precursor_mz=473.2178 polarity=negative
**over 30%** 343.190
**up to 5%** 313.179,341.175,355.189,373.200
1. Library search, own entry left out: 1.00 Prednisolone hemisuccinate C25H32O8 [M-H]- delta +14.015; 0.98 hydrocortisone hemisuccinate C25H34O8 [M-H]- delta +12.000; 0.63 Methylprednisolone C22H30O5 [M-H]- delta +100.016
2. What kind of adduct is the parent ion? [M-H]-
3. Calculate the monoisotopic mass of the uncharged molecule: 474.2254
4. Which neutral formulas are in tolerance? C26H34O8 (-0.6 ppm), C19H31F5N4O4 (-3.1 ppm), C18H32FN8O4P (-3.7 ppm); 98 CHNOPSFCl formulas within 5 ppm
5. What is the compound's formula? C26H34O8
6. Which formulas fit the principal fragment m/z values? 343.190 C21H27O4-
7. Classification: Steroids and steroid derivatives / Pregnane steroids
8. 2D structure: CC1CC2C(C(O)CC3(C)C2CCC3(O)C(=O)COC(=O)CCC(=O)O)C2(C)C=CC(=O)C=C12
9. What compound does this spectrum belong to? Methylprednisolone hemisuccinate
10. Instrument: Orbitrap ID-X
11. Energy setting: 20% (normalized)
